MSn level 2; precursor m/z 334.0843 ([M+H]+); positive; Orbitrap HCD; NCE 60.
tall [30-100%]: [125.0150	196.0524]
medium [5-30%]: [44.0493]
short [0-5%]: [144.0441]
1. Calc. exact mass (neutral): 333.0768
2. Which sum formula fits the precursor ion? C17H17ClNO4+
3. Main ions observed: 196.0524 C10H11ClNO+, 125.0150 C7H6Cl+, 44.0493 C2H6N+
4. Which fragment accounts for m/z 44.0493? C2H6N+
5. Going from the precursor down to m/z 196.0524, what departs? C7H6O3
6. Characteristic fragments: 125.0150 = chlorobenzyl
7. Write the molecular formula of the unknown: C17H16ClNO4
8. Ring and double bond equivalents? 10
9. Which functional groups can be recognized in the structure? amide; benzene ring; aryl chloride
10. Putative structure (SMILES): O=C(Cc1ccc(Cl)cc1)NCCOc1ccc2c(c1)OCO2
